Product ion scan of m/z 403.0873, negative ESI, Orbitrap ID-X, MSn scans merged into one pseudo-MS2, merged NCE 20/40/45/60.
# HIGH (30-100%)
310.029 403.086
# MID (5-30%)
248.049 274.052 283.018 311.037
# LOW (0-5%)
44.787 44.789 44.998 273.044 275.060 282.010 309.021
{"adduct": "[M-H]-", "neutral_mass": "404.0953", "formula": "C21H14ClFN6", "smiles": "N#Cc1cnc2cnc(NCc3cccnc3)cc2c1Nc1ccc(F)c(Cl)c1", "name": "Tpl2 Kinase Inhibitor"}
